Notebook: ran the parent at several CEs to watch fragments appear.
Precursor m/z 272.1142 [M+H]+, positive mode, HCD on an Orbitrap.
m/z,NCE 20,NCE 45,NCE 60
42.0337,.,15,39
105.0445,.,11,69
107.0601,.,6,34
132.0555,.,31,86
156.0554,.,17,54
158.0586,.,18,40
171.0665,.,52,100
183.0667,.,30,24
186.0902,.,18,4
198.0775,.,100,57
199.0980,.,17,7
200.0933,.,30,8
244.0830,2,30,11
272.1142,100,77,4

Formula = C13H13N5O2
Smiles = CCn1ncc(-c2ccnc3cc(C(=O)O)nn23)c1C
